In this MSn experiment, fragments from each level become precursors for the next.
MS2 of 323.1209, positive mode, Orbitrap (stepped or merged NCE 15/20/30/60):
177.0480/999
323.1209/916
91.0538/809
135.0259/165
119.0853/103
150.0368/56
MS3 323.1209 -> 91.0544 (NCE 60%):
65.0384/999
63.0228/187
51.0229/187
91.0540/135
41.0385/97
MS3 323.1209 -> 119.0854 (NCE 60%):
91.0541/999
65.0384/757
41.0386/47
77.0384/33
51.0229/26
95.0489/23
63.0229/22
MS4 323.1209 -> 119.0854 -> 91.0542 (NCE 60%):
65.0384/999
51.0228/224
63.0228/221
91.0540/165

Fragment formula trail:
C19H19N2OS+ -(C12H12N2OS)-> C7H7+
C19H19N2OS+ -(C10H8N2OS)-> C9H11+ -(C2H4)-> C7H7+
Precursor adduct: [M+H]+
Suggest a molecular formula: C19H18N2OS
Structure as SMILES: CCC(C(=O)Nc1nc(-c2ccccc2)cs1)c1ccccc1
